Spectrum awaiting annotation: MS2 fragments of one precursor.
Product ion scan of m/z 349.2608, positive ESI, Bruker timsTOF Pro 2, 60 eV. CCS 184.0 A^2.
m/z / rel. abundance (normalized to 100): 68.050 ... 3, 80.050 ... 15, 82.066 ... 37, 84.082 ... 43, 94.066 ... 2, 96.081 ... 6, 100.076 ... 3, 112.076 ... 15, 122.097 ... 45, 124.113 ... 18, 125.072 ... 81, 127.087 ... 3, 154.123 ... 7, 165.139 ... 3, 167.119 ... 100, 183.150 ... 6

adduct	[M+H]+
formula	C19H32N4O2
smiles	O=C(NCC1CC1)C1CCCN(C(=O)NCC2CCN(C3CC3)C2)C1
